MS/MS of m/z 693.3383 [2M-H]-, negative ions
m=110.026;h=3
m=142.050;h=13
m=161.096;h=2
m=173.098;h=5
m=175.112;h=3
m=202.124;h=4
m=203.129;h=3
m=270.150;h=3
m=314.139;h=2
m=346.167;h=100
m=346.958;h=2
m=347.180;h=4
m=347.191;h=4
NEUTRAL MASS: 347.1733
FORMULA: C19H25NO5
PRECURSOR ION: C38H49N2O10-
FRAGMENTS: 346.167 C19H24NO5-, 202.124 C13H16NO-, 175.112 C12H15O-, 173.098 C12H13O-, 142.050 C6H8NO3-
NAME: 2-({[4-(2-methoxy-5-methylphenyl)oxan-4-yl]methyl}carbamoyl)cyclopropane-1-carboxylic acid
SMILES: COc1ccc(C)cc1C1(CNC(=O)C2CC2C(=O)O)CCOCC1
INSTRUMENT: Bruker timsTOF Pro 2
COLLISION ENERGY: 60 eV
CCS: 258.8
